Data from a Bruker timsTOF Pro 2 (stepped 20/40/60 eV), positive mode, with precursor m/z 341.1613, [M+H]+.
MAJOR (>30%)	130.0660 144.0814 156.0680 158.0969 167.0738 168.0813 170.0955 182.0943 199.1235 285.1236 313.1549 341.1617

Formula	C18H20N4O3
Precursor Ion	C18H21N4O3+
Name	(3S,4R)-4-[4-({1',2'-dihydrospiro[cyclobutane-1,3'-indol]-1'-yl}carbonyl)-1H-1,2,3-triazol-1-yl]oxolan-3-ol
Smiles	C1N(C(=O)c2cn(C3COCC3O)nn2)c2ccccc2C12CCC2
